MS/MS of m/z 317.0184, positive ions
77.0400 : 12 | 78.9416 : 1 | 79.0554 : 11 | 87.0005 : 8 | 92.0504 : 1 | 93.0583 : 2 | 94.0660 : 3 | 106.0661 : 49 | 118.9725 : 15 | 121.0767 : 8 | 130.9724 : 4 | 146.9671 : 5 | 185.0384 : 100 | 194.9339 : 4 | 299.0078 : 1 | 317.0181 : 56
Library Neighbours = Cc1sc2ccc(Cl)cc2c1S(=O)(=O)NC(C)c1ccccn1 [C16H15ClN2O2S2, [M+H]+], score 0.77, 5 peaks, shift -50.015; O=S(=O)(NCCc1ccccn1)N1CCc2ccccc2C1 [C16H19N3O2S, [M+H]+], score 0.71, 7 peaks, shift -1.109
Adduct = [M+H]+
Formula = C12H13ClN2O2S2
Smiles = Cc1cccc(CNS(=O)(=O)c2cc(C)c(Cl)s2)n1
Instrument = Bruker timsTOF Pro 2
Collision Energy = 20/40/60 eV combined
Ccs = 169.8
